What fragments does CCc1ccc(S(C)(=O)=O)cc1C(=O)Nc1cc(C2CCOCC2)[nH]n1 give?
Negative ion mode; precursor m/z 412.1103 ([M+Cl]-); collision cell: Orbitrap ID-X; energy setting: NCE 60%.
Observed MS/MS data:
376.1333,26 [C18H22N3O4S-] 240.1134,64 [C14H14N3O-] 192.0770,999 [C9H10N3O2-] 174.0666,74 [C9H8N3O-] 162.0666,329 [C8H8N3O-] 155.0165,118 [C7H7O2S-] 78.9854,22 [CH3O2S-]
